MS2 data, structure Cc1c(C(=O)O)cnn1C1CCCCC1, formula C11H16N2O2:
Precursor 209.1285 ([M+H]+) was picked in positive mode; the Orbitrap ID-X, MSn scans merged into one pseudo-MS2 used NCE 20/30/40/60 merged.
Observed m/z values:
strong (>30%): 127.0502 [C5H7N2O2+] 55.0541 [C4H7+] 83.0855 [C6H11+] 83.0603 [C4H7N2+] 209.1288 [C11H17N2O2+]
medium (5-30%): 109.0396 [C5H5N2O+] 42.0338 56.0494
weak (<5%): 53.0385 [C4H5+]
